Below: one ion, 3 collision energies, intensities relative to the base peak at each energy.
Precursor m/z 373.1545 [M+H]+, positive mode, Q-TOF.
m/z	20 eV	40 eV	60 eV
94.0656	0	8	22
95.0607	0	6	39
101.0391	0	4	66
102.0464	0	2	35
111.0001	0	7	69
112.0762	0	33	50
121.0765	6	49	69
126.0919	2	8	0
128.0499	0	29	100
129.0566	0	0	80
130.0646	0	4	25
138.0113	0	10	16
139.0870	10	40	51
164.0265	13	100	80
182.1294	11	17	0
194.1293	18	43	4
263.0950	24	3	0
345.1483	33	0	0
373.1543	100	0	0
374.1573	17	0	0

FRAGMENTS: 194.1293 C10H16N3O+; 182.1294 C9H16N3O+; 139.0870 C7H11N2O+; 121.0765 C7H9N2+; 112.0762 C6H10NO+; 111.0001 C6H4Cl+; 95.0607 C5H7N2+; 94.0656 C6H8N+
FORMULA: C18H21ClN6O
NAME: 4-{[1-(4-chlorophenyl)-1H-1,2,3-triazol-4-yl]methyl}-2-[(4-methyl-1H-pyrazol-1-yl)methyl]morpholine
SMILES: Cc1cnn(CC2CN(Cc3cn(-c4ccc(Cl)cc4)nn3)CCO2)c1
